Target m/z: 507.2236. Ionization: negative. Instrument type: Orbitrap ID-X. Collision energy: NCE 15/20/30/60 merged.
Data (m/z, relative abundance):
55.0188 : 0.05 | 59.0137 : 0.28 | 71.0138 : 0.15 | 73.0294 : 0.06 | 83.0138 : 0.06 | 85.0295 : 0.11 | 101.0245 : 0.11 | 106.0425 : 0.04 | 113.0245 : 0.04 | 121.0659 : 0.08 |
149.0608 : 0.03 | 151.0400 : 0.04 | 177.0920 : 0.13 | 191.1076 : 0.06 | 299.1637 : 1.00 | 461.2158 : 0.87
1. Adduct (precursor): [M+HCOO]-
2. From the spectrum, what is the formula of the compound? C25H34O8
3. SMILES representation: OCC1OC(OC(CCCCc2ccc(O)cc2)CCc2ccc(O)cc2)C(O)C(O)C1O
4. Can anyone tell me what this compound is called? (2r,3r,4s,5s,6r)-2-[1,7-bis(4-hydroxyphenyl)heptan-3-yloxy]-6-(hydroxymethyl)oxane-3,4,5-triol
